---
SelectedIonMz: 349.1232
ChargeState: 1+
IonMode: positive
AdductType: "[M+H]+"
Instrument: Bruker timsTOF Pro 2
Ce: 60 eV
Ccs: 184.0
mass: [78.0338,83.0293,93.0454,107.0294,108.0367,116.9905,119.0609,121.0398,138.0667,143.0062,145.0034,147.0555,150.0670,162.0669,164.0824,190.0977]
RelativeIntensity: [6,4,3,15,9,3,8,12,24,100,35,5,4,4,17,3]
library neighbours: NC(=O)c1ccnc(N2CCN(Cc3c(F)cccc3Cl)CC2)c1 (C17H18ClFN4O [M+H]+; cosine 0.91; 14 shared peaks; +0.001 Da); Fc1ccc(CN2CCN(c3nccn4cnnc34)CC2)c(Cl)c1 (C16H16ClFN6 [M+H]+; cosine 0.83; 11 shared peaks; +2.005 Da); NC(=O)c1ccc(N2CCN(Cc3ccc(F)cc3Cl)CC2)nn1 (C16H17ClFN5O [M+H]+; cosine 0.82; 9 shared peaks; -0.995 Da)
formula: C17H18ClFN4O
fragments: 164.0824 C8H10N3O+; 143.0062 C7H5ClF+; 138.0667 C6H8N3O+
rdbe: 10
smiles: NC(=O)c1ccnc(N2CCN(Cc3ccc(F)cc3Cl)CC2)c1
